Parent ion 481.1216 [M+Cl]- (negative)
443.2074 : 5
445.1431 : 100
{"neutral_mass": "446.1521", "candidate_formulas": "C22H24ClFN4O3 (+0.2 ppm), C15H29ClF5N2O3P (-0.6 ppm), C27H23FO5 (-1.7 ppm), C20H28F2N2O3S2 (+2.8 ppm), C19H24F2N2O8 (+4.8 ppm); 126 CHNOPSFCl formulas within 5 ppm", "formula": "C22H24ClFN4O3", "class": "Diazanaphthalenes / Benzodiazines", "smiles": "COc1cc2ncnc(Nc3ccc(F)c(Cl)c3)c2cc1OCCCN1CCOCC1", "name": "Gefitinib", "instrument": "Orbitrap ID-X", "collision_energy": "NCE 20"}
